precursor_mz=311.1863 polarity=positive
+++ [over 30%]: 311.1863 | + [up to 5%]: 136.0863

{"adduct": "[M+H]+", "neutral_mass": "310.1794", "formula": "C18H22N4O", "smiles": "COc1ccccc1N1CCN(c2ccnc(C3CC3)n2)CC1", "instrument": "Orbitrap ID-X", "collision_energy": "20% (normalized)"}
